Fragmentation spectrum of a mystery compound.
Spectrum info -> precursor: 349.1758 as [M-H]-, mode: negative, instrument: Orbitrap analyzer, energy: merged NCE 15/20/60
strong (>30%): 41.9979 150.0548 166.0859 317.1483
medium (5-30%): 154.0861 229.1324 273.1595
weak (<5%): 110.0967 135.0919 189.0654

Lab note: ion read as [M-H]-, so M = 349.1758 + 1.0073 = 350.1831 Da.
For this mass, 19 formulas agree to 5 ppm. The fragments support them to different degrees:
C12H27N6O4P -0.2 ppm, 99%
C16H28F2N2O2S -2.5 ppm, 96%
C18H26N2O5 -3.1 ppm, 100%
C14H22N8O3 +4.5 ppm, 73%
Candidate C18H26N2O5 preferred (-3.1 ppm, RDBE 7); candidates such as C12H27N6O4P achieve the same coverage only with more heteroatom kinds.
Given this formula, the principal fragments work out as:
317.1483 C17H21N2O4-, loss of methanol (CH4O)
273.1595 C16H21N2O2-, loss of C2H4O3
166.0859 C9H12NO2-, loss of C9H13NO3
154.0861 C8H12NO2-, loss of C10H13NO3
150.0548 C8H8NO2-, loss of C10H17NO3
110.0967 C7H12N-, loss of C11H13NO5
41.9979 CNO-, loss of C17H25NO4; cyanate
Q: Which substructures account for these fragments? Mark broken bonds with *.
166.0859 *CNC(=O)c1ccc(OC)cc1
154.0861 *CC(=O)NC(CC(C)C)C(*)=O
150.0548 *NC(=O)c1ccc(OC)cc1
The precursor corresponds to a C18H26N2O5 species with structure COC(=O)C(CC(C)C)NC(=O)CCNC(=O)c1ccc(OC)cc1.
